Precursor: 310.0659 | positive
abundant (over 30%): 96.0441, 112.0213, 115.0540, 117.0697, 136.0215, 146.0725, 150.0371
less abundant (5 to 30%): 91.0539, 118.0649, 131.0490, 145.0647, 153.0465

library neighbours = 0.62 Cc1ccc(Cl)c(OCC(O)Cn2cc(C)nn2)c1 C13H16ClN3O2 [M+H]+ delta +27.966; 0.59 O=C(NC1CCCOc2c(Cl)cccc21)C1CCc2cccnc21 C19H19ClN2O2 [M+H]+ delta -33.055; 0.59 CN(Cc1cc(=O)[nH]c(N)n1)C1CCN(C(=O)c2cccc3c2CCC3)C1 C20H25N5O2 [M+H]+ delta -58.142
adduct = [M+H]+
neutral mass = 309.0590
formula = C15H16ClNO2S
fragments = 136.0215 C7H6NS+; 117.0697 C9H9+; 112.0213 C5H6NS+
smiles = c1ccnc(SCC(O)COc2ccc(Cl)c(C)c2)c1
instrument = Orbitrap ID-X
collision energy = 60% (normalized)
